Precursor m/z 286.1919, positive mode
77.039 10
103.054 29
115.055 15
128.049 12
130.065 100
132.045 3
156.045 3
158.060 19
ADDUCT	[M+H]+
CANDIDATE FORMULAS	C9H25ClFN7 (+0.8 ppm), C17H23N3O (+1.8 ppm), C14H24FN3O2 (-2.2 ppm), C16H28ClNO (-4.6 ppm); 10 CHNOPSFCl formulas within 10 ppm
FORMULA	C17H23N3O
DIAGNOSTIC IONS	77.039 = phenyl
SMILES	CCN1CCCN(Cc2cc3ccccc3[nH]c2=O)CC1
NAME	3-[(4-ethyl-1,4-diazepan-1-yl)methyl]-1,2-dihydroquinolin-2-one
INSTRUMENT	Bruker timsTOF Pro 2
COLLISION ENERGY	60 eV
CCS	165.9
